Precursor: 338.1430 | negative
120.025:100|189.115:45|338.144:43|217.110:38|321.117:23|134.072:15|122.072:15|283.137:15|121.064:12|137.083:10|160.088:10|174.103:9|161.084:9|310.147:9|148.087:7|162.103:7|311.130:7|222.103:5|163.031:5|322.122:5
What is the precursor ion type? [M-H]-
Formula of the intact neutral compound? C18H18FN5O
Which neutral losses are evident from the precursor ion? H3N (ammonia) to 321.117
Count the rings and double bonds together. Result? 12
Structure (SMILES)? N#Cc1c(F)cccc1C(=O)N1CCCC(c2n[nH]c(C3CC3)n2)C1
Instrument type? Bruker timsTOF Pro 2
Which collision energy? 40 eV
CCS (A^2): 177.2
